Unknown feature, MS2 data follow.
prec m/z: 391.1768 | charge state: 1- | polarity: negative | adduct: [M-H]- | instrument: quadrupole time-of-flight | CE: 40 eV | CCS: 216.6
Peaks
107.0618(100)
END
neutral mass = 392.1848
precursor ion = C22H23N4O3-
fragments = 107.0618 C6H7N2-
formula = C22H24N4O3
rdbe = 13
groups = urea; benzene ring; pyridine
smiles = CCCOc1ccc(Oc2ncccc2CNC(=O)Nc2ccncc2C)cc1
